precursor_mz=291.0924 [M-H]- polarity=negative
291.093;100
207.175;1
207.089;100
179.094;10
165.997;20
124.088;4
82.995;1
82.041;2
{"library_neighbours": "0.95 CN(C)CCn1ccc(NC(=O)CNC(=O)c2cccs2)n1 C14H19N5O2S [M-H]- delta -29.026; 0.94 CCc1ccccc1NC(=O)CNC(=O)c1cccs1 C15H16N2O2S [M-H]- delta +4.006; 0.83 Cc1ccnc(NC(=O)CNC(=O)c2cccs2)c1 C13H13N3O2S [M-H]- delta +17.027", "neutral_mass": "292.0994", "formula": "C13H16N4O2S", "smiles": "CC(C)n1nccc1NC(=O)CNC(=O)c1cccs1", "name": "N-[1-(propan-2-yl)-1H-pyrazol-5-yl]-2-[(thiophen-2-yl)formamido]acetamide", "instrument": "Bruker timsTOF Pro 2", "collision_energy": "20 eV", "ccs": "170.9"}
